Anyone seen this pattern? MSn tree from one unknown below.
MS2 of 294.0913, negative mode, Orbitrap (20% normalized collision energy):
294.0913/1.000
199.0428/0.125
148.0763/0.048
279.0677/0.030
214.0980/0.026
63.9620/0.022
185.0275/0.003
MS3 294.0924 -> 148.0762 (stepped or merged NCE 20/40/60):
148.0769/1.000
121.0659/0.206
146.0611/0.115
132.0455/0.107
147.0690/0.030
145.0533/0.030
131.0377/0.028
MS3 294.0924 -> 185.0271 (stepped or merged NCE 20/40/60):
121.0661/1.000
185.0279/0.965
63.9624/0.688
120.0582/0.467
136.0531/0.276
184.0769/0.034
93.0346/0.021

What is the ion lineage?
C13H16N3O3S- -(C5H7N3)-> C8H9O3S-
- Which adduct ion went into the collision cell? [M-H]-
- Suggest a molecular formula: C13H17N3O3S
- Please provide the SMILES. COc1cc(C)c(S(=O)(=O)Nc2cn[nH]c2C)cc1C
